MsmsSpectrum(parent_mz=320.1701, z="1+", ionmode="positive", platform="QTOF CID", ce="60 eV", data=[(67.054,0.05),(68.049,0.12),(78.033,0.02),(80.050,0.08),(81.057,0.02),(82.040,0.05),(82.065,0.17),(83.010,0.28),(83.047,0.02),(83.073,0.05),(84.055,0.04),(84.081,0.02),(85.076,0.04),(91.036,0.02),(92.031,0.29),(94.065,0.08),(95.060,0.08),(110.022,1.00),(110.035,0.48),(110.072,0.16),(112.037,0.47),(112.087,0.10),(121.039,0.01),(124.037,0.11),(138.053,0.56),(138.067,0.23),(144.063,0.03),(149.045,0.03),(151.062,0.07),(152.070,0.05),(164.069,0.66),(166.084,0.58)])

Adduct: [M+H]+
Formula: C13H20F3N5O
Smiles: O=C(NCC1CCN(CC(F)(F)F)C1)Nc1cnn(CC)c1
